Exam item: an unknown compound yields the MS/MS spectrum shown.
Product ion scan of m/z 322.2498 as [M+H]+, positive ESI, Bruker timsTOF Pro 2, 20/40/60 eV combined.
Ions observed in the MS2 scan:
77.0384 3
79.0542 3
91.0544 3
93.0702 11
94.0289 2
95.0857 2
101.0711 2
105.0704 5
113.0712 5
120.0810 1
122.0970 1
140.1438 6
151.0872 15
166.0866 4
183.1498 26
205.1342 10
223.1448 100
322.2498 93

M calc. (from [M+H]+): 322.2498 - 1.0073 = 321.2425 Da
Formula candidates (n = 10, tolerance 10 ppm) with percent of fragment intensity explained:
C18H31N3O2 +2.8 ppm, 98%
C11H28FN9O +7.6 ppm, 27%
C23H31N -9.7 ppm, 16%
C18H31N3O2 explains the most fragment signal, so it is taken as the formula (+2.8 ppm, 5 rings plus double bonds).
My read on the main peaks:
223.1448 C12H19N2O2+, loss of C6H13N
205.1342 C12H17N2O+, loss of C6H15NO
183.1498 C10H19N2O+, loss of C8H13NO
166.0866 C9H12NO2+, loss of C9H20N2
151.0872 C8H11N2O+, loss of C10H21NO
140.1438 C9H18N+, loss of C9H14N2O2
113.0712 C5H9N2O+, loss of C13H23NO
105.0704 C8H9+, loss of C10H23N3O2
93.0702 C7H9+, loss of C11H23N3O2
Portions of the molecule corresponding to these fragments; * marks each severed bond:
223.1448 *CC(C)NC(=O)N1CC2CC3CC2C1C3O
205.1342 *CC(C)NC(=O)N1CC2CC3CC2C1C3*
183.1498 *C(=O)NC(C)CN1CCCCCC1
166.0866 *C(=O)N1CC2CC3CC2C1C3O
Match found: C18H31N3O2 / C1CCCN(CC(C)NC(=O)N2CC3CC4CC3C2C4O)CC1
